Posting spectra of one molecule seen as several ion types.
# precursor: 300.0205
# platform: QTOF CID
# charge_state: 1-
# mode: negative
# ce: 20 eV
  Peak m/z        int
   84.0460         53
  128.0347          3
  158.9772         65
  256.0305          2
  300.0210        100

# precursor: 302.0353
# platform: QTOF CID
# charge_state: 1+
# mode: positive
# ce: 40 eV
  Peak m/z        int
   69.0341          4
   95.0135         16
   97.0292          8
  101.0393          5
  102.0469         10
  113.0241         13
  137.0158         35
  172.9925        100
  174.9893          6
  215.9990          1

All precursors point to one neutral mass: 301.0278 from 300.0205 as [M-H]-, 301.0280 from 302.0353 as [M+H]+.
Deduce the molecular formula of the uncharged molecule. C13H13Cl2NO3. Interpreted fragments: from the [M+H]+ precursor, 172.9925 C8H7Cl2+; 137.0158 C8H6Cl+; 113.0241 C5H5O3+; 102.0469 C8H6+; 95.0135 C5H3O2+. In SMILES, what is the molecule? O=C(O)C1(C(=O)NCCc2ccc(Cl)cc2Cl)CC1.
